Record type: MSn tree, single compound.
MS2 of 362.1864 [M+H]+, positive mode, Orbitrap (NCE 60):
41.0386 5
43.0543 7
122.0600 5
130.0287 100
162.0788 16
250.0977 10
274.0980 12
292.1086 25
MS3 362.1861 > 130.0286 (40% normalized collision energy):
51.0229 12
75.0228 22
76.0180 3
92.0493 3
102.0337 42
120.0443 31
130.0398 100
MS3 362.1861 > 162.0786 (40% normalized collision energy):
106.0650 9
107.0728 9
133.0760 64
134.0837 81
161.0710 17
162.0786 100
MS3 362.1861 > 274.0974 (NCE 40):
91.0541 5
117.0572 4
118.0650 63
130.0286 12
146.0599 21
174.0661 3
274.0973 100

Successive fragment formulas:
C22H24N3O2+ -(C14H20N2O)-> C8H4NO+
C22H24N3O2+ -(C13H14NO)-> C9H10N2O+
C22H24N3O2+ -(C5H12O)-> C17H12N3O+
What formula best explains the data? C22H23N3O2. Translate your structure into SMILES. CC(C)CCN1C(=O)CCc2cc(NC(=O)c3ccc(C#N)cc3)ccc21.
